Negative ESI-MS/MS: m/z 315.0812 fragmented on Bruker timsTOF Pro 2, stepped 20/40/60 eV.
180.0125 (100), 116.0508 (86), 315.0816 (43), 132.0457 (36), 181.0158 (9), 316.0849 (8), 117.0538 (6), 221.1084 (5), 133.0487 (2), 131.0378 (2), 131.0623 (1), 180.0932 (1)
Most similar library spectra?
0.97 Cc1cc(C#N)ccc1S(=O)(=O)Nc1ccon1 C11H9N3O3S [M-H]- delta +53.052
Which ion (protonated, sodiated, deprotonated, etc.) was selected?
[M-H]-
Based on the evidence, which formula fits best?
C16H16N2O3S
Exercise: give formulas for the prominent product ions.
180.0125 C8H6NO2S-, 116.0508 C8H6N-
Proposed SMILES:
Cc1cc(C#N)ccc1S(=O)(=O)NC(CO)c1ccccc1
